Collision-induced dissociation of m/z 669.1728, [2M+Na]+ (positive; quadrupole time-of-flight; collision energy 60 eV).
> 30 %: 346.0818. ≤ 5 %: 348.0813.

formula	C12H16F3N3O2S
